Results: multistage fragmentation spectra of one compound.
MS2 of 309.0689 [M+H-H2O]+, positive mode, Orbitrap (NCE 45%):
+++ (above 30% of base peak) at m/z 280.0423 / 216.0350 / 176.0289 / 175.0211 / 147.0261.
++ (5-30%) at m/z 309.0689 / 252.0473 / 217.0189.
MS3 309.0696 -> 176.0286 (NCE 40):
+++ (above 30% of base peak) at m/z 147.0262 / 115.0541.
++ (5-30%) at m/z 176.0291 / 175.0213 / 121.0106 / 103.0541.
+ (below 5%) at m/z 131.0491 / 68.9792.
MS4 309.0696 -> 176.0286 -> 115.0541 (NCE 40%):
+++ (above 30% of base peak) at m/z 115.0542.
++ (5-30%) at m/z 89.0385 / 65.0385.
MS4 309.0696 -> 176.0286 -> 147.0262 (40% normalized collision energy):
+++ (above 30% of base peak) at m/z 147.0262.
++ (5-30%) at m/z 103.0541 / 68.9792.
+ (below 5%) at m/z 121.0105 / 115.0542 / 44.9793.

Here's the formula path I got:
C17H13N2O2S+ -(C7H5N2O)-> C10H8OS+ -(CHO)-> C9H7S+
- Composition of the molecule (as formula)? C17H14N2O3S
- What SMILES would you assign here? OC(CNc1nc2ccccc2o1)c1ccc(-c2ccco2)s1
